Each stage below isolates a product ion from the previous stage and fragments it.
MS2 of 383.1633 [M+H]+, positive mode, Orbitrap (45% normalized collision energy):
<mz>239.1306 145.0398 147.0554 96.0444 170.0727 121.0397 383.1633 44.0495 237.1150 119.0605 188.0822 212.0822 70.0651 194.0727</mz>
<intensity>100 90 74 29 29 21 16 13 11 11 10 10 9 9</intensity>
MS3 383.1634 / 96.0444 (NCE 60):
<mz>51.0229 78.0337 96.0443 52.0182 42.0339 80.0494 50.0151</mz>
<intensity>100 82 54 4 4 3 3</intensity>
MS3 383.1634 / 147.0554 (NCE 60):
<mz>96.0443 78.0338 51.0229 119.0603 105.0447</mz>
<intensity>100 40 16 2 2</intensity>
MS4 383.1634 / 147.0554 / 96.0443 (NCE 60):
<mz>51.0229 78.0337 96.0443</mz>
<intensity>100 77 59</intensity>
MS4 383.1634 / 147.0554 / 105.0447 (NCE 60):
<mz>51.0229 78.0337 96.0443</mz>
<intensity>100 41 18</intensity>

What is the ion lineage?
C19H20FN6O2+, minus C11H13FN4O gives C8H7N2O+, minus C3HN gives C5H6NO+
C19H20FN6O2+, minus C11H13FN4O gives C8H7N2O+, minus C2H2O gives C6H5N2+
FORMULA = C19H19FN6O2
SMILES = c1cccc2nc(N3CC4CN(c5nc(C)c(F)c(=O)[nH]5)CC4C3)cc(=O)n12
